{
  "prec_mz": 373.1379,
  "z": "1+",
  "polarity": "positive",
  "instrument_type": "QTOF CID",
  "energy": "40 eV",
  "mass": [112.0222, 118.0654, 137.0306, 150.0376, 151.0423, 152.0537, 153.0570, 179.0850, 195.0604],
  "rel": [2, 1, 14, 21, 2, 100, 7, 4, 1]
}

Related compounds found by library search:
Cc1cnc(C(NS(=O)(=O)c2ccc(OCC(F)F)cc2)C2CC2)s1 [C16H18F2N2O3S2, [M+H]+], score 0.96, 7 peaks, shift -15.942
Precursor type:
[M+H]+
Candidate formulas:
C9H22Cl2N10O2 (+0.5 ppm), C15H24N4O3S2 (+4.4 ppm), C7H21Cl2F3N10 (+7.1 ppm), C20H16N6O2 (-7.7 ppm), C14H19F2N6O2P (+8.3 ppm); 105 CHNOPSFCl formulas within 10 ppm
What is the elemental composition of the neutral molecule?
C15H24N4O3S2
Peak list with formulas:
179.0850 C6H15N2O2S+; 152.0537 C8H10NS+; 150.0376 C8H8NS+; 137.0306 C7H7NS+
Record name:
(3S)-N-[cyclopropyl(4-methyl-1,3-thiazol-2-yl)methyl]-4-methanesulfonyl-3-methylpiperazine-1-carboxamide
Structure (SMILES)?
CS(=O)(=O)N1CCN(C(=O)NC(c2nc(C)cs2)C2CC2)CC1C
